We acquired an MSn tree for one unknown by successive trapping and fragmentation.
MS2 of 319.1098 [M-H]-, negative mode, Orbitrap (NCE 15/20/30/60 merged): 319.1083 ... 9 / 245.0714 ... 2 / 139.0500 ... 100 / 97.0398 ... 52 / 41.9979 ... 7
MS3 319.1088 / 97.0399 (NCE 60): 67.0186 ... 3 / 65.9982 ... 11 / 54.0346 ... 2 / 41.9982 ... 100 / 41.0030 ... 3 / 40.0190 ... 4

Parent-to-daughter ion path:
C16H16FN2O4-, minus C12H11FO3 gives C4H5N2O-
1. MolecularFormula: C16H17FN2O4
2. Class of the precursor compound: Benzene and substituted derivatives / Halobenzenes
3. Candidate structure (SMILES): COC(=O)C1C(c2cccc(F)c2)c2c([nH][nH]c2=O)CC1(C)O
